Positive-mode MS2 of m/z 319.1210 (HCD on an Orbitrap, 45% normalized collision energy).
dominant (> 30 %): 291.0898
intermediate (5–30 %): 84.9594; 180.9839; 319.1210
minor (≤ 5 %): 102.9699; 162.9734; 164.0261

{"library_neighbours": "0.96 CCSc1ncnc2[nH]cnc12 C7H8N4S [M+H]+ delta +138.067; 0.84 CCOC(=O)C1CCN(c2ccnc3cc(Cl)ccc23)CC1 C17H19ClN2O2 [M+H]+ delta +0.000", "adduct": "[M+H]+", "candidate_formulas": "C9H23ClN4O4S (+2.7 ppm), C14H20ClFN2O3 (-2.9 ppm), C11H23FO7S (-3.5 ppm), C15H18N4O2S (-4.2 ppm); 28 CHNOPSFCl formulas within 5 ppm", "formula": "C15H18N4O2S", "fragments": "291.0898 C13H15N4O2S+", "smiles": "Cc1ccc(OC2CCN(C(=O)Nc3cccs3)CC2)nn1"}
